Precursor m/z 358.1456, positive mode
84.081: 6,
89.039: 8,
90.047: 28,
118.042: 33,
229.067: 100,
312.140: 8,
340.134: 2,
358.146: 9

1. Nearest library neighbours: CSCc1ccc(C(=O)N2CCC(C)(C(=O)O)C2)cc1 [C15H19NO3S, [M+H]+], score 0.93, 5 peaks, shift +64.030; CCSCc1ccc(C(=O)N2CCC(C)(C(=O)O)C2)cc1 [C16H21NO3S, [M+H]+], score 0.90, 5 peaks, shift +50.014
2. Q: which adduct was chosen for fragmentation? [M+H]+
3. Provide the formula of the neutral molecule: C20H20FNO4
4. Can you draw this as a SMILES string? O=C(O)C1CCCCN1C(=O)c1cccc(COc2cccc(F)c2)c1
5. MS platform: Bruker timsTOF Pro 2
6. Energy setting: stepped 20/40/60 eV
7. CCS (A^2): 181.1
